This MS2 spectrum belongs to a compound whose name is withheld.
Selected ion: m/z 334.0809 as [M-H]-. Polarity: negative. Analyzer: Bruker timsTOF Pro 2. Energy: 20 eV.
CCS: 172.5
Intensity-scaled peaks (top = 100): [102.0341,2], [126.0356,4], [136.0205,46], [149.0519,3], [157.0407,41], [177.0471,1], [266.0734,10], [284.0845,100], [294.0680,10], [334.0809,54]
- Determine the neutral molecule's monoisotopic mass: 335.0882
- Formula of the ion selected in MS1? C16H11F3N3O2-
- Determine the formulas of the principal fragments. 284.0845 C15H11FN3O2-, 157.0407 C9H5N2O-, 136.0205 C7H3FNO-
- What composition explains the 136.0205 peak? C7H3FNO-
- Determine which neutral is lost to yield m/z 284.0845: CF2
- What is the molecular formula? C16H12F3N3O2
- Count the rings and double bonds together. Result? 11
- Which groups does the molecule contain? amide, aniline nitrogen, nitrile, benzene ring, aryl fluoride
- What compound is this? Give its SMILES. c1cc(NCC(=O)Nc2ccc(F)cc2OC(F)F)ccc1C#N
